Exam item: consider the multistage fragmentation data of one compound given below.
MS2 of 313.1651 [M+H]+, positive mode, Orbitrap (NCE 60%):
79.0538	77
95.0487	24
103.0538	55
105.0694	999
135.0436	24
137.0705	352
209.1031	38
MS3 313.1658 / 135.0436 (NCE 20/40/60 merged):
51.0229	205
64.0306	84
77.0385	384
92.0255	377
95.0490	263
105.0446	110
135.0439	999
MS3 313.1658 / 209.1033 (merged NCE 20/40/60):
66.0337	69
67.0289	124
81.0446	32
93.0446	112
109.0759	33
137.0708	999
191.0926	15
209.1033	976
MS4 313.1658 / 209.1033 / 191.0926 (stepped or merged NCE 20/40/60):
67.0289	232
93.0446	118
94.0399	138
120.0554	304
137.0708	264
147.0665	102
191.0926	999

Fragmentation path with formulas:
C17H21N4O2+, minus C8H8 gives C9H13N4O2+, minus H2O gives C9H11N4O+
FORMULA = C17H20N4O2
SMILES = CC(NC(=O)c1cc(N2CCOCC2)ncn1)c1ccccc1
NAME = 6-morpholino-N-(1-phenylethyl)pyrimidine-4-carboxamide
